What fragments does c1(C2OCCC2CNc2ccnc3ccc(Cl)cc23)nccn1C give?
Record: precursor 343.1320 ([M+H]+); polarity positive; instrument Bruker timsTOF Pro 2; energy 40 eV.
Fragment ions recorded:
# +++ (30-100%)
153.1029 [C8H13N2O+], 191.0377 [C10H8ClN2+]
# ++ (5-30%)
123.0919 [C7H11N2+], 135.0923 [C8H11N2+], 155.0610 [C10H7N2+], 156.0687 [C10H8N2+], 165.1029 [C9H13N2O+]
# + (0-5%)
122.0847 [C7H10N2+], 343.1315 [C18H20ClN4O+]
CCS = 177.4
